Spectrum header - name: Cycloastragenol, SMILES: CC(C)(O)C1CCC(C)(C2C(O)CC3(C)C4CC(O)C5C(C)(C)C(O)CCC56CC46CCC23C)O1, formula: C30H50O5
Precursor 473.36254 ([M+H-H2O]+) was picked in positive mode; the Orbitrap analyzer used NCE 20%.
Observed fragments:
1) 123.11671, 13
2) 125.09609, 16
3) 143.10672, 100
